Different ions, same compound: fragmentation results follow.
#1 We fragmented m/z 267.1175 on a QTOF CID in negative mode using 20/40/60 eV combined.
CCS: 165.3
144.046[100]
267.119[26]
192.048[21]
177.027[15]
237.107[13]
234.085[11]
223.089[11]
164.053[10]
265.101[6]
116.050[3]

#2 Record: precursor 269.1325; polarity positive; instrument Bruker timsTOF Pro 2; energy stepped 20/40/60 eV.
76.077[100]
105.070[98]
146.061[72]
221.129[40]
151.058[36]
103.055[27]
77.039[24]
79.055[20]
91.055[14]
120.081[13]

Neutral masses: 268.1248 from 267.1175 as [M-H]-; 268.1252 from 269.1325 as [M+H]+.
{"formula": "C13H20N2O2S", "fragments": "from the [M-H]- precursor, 237.107 C12H17N2OS-; 234.085 C12H14N2OS-; 192.048 C10H10NOS-; 177.027 C9H7NOS-; 144.046 C9H6NO-", "smiles": "N(Cc1cccc(CSC)c1)C(=O)N(C)CCO", "name": "3-(2-hydroxyethyl)-3-methyl-1-({3-[(methylsulfanyl)methyl]phenyl}methyl)urea"}
